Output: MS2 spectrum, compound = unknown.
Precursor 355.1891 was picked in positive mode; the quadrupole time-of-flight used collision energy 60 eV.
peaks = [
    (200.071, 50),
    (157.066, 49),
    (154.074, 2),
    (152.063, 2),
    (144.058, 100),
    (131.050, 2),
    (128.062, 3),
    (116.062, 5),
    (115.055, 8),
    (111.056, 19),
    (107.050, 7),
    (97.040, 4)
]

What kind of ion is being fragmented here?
[M+H]+
Exact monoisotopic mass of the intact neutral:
354.1804
Formula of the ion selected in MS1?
C18H23N6O2+
Determine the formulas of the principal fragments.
200.071 C12H10NO2+, 157.066 C11H9O+, 116.062 C9H8+, 115.055 C9H7+, 111.056 C5H7N2O+, 107.050 C7H7O+, 97.040 C4H5N2O+
Annotation, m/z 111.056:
C5H7N2O+
What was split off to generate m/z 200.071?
C6H13N5
Which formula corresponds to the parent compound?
C18H22N6O2
Ring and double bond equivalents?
11
Substructure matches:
urea, benzene ring, piperidine
Inferred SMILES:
Cn1nnnc1CCNC(=O)N1CCC2(C=Cc3ccccc3O2)CC1
